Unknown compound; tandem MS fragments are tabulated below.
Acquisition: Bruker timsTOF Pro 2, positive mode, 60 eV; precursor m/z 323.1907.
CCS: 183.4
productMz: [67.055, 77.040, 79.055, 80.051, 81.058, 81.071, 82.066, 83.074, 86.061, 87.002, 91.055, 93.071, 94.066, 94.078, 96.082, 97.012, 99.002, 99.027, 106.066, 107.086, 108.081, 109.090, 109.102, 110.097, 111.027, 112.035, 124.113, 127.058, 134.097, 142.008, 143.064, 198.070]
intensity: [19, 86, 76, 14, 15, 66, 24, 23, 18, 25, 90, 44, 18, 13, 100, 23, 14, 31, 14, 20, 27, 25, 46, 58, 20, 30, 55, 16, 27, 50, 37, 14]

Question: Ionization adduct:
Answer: [M+H]+
Question: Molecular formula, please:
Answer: C16H26N4OS
Question: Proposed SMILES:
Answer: C1CCC1C1CCCN1C(=O)NCc1nnc(C(C)(C)C)s1
